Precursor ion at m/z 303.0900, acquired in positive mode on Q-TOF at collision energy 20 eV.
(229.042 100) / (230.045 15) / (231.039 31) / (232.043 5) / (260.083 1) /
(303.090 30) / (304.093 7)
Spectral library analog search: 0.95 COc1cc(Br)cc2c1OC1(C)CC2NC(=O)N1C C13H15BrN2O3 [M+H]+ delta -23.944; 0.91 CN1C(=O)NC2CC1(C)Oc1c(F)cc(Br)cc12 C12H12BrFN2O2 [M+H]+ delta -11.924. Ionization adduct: [M+H]+. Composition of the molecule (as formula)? C16H15ClN2O2. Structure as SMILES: CN1C(=O)NC2CC1(C)Oc1c2cc(Cl)c2ccccc12.
